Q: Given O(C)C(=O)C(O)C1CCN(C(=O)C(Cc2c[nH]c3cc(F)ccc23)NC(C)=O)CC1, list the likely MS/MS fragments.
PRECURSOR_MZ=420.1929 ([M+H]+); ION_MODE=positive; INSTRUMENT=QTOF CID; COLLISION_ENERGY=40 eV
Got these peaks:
BEGIN PEAKS
114.092 , 31 C6H12NO+
150.072 , 5 C9H9FN+
174.113 , 100 C8H16NO3+
177.083 , 67 C10H10FN2+
178.066 , 2
187.067 , 6 C11H8FN2+
188.051 , 7 C11H7FNO+
202.067 , 3 C12H9FNO+
205.078 , 18 C11H10FN2O+
219.094 , 19 C12H12FN2O+
END PEAKS
CCS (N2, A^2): 195.0
